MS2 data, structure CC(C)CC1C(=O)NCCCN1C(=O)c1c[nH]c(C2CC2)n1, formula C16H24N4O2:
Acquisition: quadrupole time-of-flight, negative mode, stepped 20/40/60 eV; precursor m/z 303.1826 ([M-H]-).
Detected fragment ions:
large	303.1831 [C16H23N4O2-] 245.1176 [C13H15N3O2-] 202.0625 [C10H8N3O2-]
medium	134.0484 [C7H6N2O-] 132.0569 [C7H6N3-] 106.0541 [C6H6N2-] 107.0618 [C6H7N2-]
Collision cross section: 177.0
